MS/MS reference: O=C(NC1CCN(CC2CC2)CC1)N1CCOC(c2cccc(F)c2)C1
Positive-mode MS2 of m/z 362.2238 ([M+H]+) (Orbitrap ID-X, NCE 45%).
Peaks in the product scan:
[208.077, 63] [C11H11FNO2+]
[182.098, 61] [C10H13FNO+]
[181.133, 999] [C10H17N2O+]
[139.086, 281] [C7H11N2O+]
[138.127, 478] [C9H16N+]
[127.086, 419] [C6H11N2O+]
[110.096, 48] [C7H12N+]
[84.080, 351] [C5H10N+]
[72.044, 59] [C3H6NO+]
[70.028, 92] [C3H4NO+]
[56.049, 37] [C3H6N+]
[55.054, 569] [C4H7+]
